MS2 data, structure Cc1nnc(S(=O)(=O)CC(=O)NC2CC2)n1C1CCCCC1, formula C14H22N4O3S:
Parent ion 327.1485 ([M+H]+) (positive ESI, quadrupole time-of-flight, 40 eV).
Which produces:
188.013  100 | 146.003  33 |
84.057  21 | 96.057  5 |
140.047  4 | 83.087  3 |
162.034  3 | 189.009  3 |
227.061  2
